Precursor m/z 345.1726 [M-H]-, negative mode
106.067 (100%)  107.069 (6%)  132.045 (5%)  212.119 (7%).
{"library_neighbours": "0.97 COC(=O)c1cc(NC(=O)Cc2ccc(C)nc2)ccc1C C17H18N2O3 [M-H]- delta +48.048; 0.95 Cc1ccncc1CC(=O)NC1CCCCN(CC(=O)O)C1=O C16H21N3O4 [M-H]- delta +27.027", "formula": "C21H22N4O", "precursor_ion": "C21H21N4O-", "fragments": "212.119 C13H14N3-; 132.045 C8H6NO-; 106.067 C7H8N-", "smiles": "Cc1ccc(CC(=O)Nc2c(C)c(C3CC3)nn2-c2ccccc2)cn1", "instrument": "Bruker timsTOF Pro 2", "collision_energy": "40 eV", "ccs": "191.5"}
